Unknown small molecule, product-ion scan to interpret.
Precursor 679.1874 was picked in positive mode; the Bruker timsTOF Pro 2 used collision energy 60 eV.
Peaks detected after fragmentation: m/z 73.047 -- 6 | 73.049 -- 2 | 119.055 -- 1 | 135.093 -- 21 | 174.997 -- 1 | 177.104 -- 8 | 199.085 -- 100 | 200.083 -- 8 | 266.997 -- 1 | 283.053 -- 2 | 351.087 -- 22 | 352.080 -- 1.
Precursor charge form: [2M+Na]+. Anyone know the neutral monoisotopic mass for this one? 328.0994. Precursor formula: C32H32N8NaO4S2+. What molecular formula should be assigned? C16H16N4O2S. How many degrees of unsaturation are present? 11. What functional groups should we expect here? amide; aniline nitrogen; benzene ring; thiophene. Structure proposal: CC(=O)N(C)c1ccccc1NCc1noc(-c2ccsc2)n1.
